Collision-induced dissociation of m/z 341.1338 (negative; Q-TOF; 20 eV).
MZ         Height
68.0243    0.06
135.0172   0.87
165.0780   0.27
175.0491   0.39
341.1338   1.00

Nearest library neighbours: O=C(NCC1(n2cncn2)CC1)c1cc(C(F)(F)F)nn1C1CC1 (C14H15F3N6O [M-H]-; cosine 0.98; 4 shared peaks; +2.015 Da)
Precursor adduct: [M-H]-
Monoisotopic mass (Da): 342.1416
Neutral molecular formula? C14H17F3N6O
Fragment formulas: 175.0491 C7H6F3N2-; 165.0780 C7H9N4O-; 135.0172 C4H2F3N2-; 68.0243 C2H2N3-
Name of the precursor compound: 1-cyclopropyl-N-[3-(1H-1,2,4-triazol-1-yl)butan-2-yl]-3-(trifluoromethyl)-1H-pyrazole-5-carboxamide
SMILES: CC(NC(=O)c1cc(C(F)(F)F)nn1C1CC1)C(C)n1cncn1
